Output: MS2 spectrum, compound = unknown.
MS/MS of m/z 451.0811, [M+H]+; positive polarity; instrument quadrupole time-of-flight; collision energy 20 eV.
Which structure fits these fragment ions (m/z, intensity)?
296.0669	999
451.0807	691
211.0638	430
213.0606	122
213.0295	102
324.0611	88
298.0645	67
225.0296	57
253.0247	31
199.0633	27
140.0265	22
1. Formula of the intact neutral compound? C20H17ClF2N4O2S
2. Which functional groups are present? amide; tertiary amine; benzene ring; thiazole; aryl fluoride; aryl chloride
3. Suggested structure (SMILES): CN(CC(=O)Nc1nc(-c2cc(F)ccc2F)cs1)CC(=O)Nc1ccccc1Cl
